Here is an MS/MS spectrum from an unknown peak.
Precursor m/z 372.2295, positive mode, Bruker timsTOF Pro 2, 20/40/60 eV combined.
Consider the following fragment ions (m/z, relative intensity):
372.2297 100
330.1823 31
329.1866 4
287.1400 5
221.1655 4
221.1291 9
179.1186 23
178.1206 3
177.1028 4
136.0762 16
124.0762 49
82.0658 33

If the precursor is [M+H]+, then M = 372.2295 - 1.0073 = 371.2222 Da.
41 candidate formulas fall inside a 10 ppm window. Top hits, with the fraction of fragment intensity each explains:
C18H30FN3O4 +0.5 ppm, 78%
C21H29N3O3 +3.6 ppm, 98%
C16H30ClN7O +5.9 ppm, 94%
C15H30N7O2P +6.4 ppm, 96%
C14H26FN9O2 +7.7 ppm, 79%
Taking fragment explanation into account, C21H29N3O3 ranks highest (+3.6 ppm; RDBE 9).
Sub-formulas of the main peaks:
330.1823 C18H24N3O3+, loss of propene (C3H6)
179.1186 C10H15N2O+, loss of C11H15NO2
136.0762 C8H10NO+, loss of C13H20N2O2
124.0762 C7H10NO+, loss of C14H20N2O2
82.0658 C5H8N+, loss of C16H22N2O3
Fragment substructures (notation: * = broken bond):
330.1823 *Oc1ccccc1N1CCN(C(=O)C(C)c2c(C)noc2C)CC1
179.1186 *Oc1ccccc1N1CCN(*)CC1
124.0762 *C(C)c1c(C)noc1C
Candidate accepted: Cc1noc(C)c1C(C)C(=O)N1CCN(c2ccccc2OC(C)C)CC1, C21H29N3O3.
